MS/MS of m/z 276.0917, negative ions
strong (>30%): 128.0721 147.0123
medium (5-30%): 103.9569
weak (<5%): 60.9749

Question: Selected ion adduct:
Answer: [M-H]-
Question: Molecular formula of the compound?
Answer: C11H19NO5S
Question: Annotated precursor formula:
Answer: C11H18NO5S-
Question: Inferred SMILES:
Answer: CC1(C(=O)O)CCCN1C(=O)CS(=O)(=O)C(C)C
Question: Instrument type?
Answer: Bruker timsTOF Pro 2
Question: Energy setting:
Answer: stepped 20/40/60 eV
Question: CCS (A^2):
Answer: 161.7
